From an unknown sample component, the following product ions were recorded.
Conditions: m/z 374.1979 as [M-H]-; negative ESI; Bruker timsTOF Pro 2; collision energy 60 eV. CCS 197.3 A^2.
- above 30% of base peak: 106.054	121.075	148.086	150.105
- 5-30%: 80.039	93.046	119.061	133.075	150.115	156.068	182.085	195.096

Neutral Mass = 375.2059
Fragments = 148.086 C8H10N3-, 121.075 C7H9N2-, 106.054 C6H6N2-
Formula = C22H25N5O
Name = 1-{3-phenyl-5H,6H,7H,8H-imidazo[1,5-a]pyridine-7-carbonyl}-4-(1H-pyrazol-5-yl)piperidine
Smiles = O=C(C1CCn2c(cnc2-c2ccccc2)C1)N1CCC(c2ccn[nH]2)CC1
